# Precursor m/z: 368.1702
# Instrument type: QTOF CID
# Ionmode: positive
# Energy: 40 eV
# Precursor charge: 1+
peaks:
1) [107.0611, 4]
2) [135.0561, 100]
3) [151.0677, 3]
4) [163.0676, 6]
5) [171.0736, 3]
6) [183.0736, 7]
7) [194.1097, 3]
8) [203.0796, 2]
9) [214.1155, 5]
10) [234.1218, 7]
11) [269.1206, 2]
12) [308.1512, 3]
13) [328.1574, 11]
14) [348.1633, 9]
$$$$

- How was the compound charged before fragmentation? [M+H]+
- Formula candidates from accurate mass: C19H24ClF2N3 (+0.7 ppm), C12H26N5O6P (+2.3 ppm), C17H20F3N5O (+2.5 ppm), C17H23F2N5S (-3.5 ppm), C19H21N5O3 (-4.1 ppm); 57 CHNOPSFCl formulas within 10 ppm
- Best-fit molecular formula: C17H20F3N5O
- Assign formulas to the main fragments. 348.1633 C17H20F2N5O+, 328.1574 C17H19FN5O+, 135.0561 C7H7N2O+
- In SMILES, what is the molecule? Cc1ccncc1NC(=O)N(C)CC1CCc2nc(C(F)(F)F)cn2C1
